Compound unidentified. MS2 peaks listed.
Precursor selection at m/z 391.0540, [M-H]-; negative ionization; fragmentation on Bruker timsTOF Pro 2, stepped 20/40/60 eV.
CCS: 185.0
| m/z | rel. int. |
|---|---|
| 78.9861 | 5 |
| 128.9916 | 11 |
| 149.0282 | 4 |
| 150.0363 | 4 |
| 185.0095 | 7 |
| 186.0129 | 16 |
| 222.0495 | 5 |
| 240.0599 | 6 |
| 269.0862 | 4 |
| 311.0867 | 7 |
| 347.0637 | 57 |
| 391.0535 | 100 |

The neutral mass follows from [M-H]- as 391.0540 + 1.0073 = 392.0613 Da.
Elemental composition C15H18ClFN2O5S (+1.0 ppm, RDBE 7), picked from 222 formulas within 10 ppm.
Top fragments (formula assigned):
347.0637 C14H17ClFN2O3S-, loss of carbon dioxide (CO2)
311.0867 C14H16FN2O3S-, loss of CHClO2
240.0599 C12H12ClFNO-, loss of C3H5NO4S
186.0129 C8H6ClFNO-, loss of C7H11NO4S
128.9916 C6H3ClF-, loss of C9H14N2O5S
Substructure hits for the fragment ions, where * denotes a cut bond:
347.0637 *CN(C(=O)c1ccc(F)c(Cl)c1)C1CCN(S(C)(=O)=O)CC1
311.0867 *CN(C(=O)c1ccc(F)c(*)c1)C1CCN(S(C)(=O)=O)CC1
186.0129 *CN(*)C(=O)c1ccc(F)c(Cl)c1
128.9916 *c1ccc(F)c(Cl)c1
Output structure CS(=O)(=O)N1CCC(N(CC(=O)O)C(=O)c2ccc(F)c(Cl)c2)CC1, formula C15H18ClFN2O5S.
